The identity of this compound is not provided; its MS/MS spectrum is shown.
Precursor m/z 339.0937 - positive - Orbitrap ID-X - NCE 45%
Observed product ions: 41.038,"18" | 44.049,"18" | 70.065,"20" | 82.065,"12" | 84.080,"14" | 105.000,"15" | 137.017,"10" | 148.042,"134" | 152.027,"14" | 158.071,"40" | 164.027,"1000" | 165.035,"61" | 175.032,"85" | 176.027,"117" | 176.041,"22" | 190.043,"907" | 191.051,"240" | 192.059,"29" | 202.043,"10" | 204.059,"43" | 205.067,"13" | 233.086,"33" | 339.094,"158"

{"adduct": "[M+H]+", "formula": "C14H18N4O2S2", "smiles": "CN(CC1CN(c2ncnc3ccsc23)C1)S(=O)(=O)C1CC1"}
